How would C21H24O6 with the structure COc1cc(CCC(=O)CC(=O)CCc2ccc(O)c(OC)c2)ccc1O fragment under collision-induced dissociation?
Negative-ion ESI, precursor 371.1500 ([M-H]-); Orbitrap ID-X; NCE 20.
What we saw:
Strong (above 30% of base peak) at m/z 235.097,371.148.
Medium (5-30%) at m/z 99.045,193.087,214.123,269.103.
